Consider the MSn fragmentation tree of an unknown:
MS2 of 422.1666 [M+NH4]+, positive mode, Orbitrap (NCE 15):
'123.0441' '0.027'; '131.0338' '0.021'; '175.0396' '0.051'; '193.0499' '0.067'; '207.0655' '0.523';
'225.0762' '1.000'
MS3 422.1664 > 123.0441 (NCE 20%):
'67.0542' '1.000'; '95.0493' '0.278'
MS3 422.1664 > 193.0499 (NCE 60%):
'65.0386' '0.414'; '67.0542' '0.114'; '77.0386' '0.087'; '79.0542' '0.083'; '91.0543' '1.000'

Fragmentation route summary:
C17H28NO11+ -(C10H21NO9)-> C7H7O2+
C17H28NO11+ -(C7H19NO7)-> C10H9O4+
{"formula": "C17H24O11", "class": "Lipids and lipid-like molecules > Prenol lipids > Terpene glycosides", "name": "Deacetylasperulosidic acid methyl ester", "smiles": "COC(=O)C1=COC(OC2OC(CO)C(O)C(O)C2O)C2C(CO)=CC(O)C12", "main_family": "Rubiaceae"}
